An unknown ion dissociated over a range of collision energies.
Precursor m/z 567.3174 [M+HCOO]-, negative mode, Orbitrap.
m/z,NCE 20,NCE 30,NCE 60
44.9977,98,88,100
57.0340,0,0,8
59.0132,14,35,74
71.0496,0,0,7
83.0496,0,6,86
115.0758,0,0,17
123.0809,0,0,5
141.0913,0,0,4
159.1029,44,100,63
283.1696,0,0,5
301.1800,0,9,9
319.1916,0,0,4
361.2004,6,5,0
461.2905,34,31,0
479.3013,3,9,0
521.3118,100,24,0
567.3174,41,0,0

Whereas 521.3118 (C29H45O8-) is the most intense fragment under gentle conditions, 44.9977 (CHO2-) prevails under harsh ones.
Deduce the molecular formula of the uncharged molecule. C29H46O8. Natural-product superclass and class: Terpenoids / Steroids / Ecdysteroids. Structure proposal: CC(=O)OC1CC2(C)C(CC1O)C(=O)C=C1C2CCC2(C)C(C(C)(O)C(O)CCC(C)(C)O)CCC12O. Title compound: 2-O-Acetyl-20-hydroxyecdysone. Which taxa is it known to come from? Rhaponticum carthamoides.
